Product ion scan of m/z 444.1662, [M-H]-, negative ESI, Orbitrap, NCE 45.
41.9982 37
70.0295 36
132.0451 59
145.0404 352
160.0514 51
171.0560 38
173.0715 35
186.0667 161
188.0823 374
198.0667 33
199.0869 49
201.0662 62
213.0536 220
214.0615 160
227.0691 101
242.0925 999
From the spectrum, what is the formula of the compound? C24H23N5O4. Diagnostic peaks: 41.9982 = cyanate. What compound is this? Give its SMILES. CC1NC2N(C1=O)c1ccccc1C2(O)CC1C(=O)NC(C)c2nc3ccccc3c(=O)n21. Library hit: Fumiquinazoline a.
